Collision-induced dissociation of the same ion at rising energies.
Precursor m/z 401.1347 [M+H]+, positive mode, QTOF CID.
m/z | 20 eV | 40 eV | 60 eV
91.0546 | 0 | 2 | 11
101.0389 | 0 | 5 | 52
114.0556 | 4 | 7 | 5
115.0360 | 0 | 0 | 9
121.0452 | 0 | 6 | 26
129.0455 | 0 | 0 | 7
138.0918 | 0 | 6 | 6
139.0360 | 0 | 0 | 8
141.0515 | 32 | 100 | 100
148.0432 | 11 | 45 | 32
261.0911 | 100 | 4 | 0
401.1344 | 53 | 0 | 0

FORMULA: C18H22F2N2O4S
SMILES: c1(F)ccc(C(C)N(C)C(=O)C2CC(=O)N(C3CCS(=O)(=O)C3)C2)cc1F
NAME: N-[1-(3,4-difluorophenyl)ethyl]-1-(1,1-dioxo-1lambda6-thiolan-3-yl)-N-methyl-5-oxopyrrolidine-3-carboxamide
